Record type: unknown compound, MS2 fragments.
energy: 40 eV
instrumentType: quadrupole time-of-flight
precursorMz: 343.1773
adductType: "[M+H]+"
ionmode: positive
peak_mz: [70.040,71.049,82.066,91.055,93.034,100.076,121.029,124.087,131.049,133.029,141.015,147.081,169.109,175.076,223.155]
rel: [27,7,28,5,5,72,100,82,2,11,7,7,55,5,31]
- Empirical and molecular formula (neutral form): C18H22N4O3
- Can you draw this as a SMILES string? O=C(c1ccccc1OCC1CC1)N1CCC(O)(Cn2ccnn2)C1
